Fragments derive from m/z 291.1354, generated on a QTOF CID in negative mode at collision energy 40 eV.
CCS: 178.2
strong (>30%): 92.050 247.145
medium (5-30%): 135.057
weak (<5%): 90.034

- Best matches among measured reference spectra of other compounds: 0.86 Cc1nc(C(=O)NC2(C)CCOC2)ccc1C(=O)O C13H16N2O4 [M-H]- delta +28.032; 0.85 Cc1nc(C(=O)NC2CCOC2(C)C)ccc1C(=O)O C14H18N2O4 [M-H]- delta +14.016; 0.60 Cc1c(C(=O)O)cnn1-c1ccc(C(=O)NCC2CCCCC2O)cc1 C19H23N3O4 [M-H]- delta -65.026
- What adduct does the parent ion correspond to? [M-H]-
- Identify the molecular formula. C15H20N2O4
- Precursor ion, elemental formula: C15H19N2O4-
- What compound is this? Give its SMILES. CCC1(NC(=O)c2ccc(C(=O)O)c(C)n2)CCOCC1
- Compound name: 6-[(4-ethyloxan-4-yl)carbamoyl]-2-methylpyridine-3-carboxylic acid
